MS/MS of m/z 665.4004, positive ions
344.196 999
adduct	[2M+Na]+
neutral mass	321.2052
formula	C17H27N3O3
precursor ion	C34H54N6NaO6+
fragments	344.196 C17H27N3NaO3+
instrument	Bruker timsTOF Pro 2
collision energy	60 eV
ccs	249.9
